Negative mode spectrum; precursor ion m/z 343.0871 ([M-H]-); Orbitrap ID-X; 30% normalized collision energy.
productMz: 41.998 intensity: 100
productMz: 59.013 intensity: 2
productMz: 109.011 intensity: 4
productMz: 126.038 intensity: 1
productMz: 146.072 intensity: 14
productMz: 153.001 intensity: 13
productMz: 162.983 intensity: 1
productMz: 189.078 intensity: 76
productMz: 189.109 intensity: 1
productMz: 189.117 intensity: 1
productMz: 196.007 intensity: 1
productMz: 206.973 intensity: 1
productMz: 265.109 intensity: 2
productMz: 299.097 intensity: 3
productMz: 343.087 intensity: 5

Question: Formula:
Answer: C16H16N4O3S
Question: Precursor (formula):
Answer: C16H15N4O3S-
Question: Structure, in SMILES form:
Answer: Cc1cc2ncc(C(=O)NC(CC(=O)O)c3cccs3)c(C)n2n1
